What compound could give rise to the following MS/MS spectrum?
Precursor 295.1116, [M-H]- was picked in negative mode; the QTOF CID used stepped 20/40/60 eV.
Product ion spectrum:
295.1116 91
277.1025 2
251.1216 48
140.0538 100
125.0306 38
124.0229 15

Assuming [M-H]-, what neutral mass results? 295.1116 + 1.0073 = 296.1189 Da.
Taking C14H20N2O3S from the 33 candidates at 10 ppm (-2.0 ppm error, RDBE 6).
Annotated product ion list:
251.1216 C13H19N2OS-, loss of carbon dioxide (CO2)
140.0538 C7H10NS-, loss of C7H9NO3
125.0306 C6H7NS-, loss of C8H12NO3
124.0229 C6H6NS-, loss of C8H13NO3
Structural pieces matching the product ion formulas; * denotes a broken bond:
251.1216 *C1CC1C(=O)NC(C)c1nc(C(C)(C)C)cs1
140.0538 *c1nc(C(C)(C)C)cs1
It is 2-{[1-(4-tert-butyl-1,3-thiazol-2-yl)ethyl]carbamoyl}cyclopropane-1-carboxylic acid, C14H20N2O3S; SMILES string CC(NC(=O)C1CC1C(=O)O)c1nc(C(C)(C)C)cs1.
